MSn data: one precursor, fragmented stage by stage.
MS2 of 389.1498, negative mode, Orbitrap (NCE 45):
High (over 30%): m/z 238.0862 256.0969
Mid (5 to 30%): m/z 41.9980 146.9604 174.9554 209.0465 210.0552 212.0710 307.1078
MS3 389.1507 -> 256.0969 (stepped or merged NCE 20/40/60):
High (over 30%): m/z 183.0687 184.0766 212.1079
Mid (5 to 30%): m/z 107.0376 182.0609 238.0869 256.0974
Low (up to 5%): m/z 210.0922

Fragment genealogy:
C23H21N2O4- -(C8H7NO)-> C15H14NO3-
Precursor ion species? [M-H]-
Which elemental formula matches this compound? C23H22N2O4
What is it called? 10-ETHYL-N-[1-(2-FURYL)-2-PROPANYL]-11-OXO-10,11-DIHYDRODIBENZO[B,F][1,4]OXAZEPINE-8-CARBOXAMIDE
Which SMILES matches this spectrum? CCN1C(=O)c2ccccc2Oc2ccc(C(=O)NC(C)Cc3ccco3)cc21
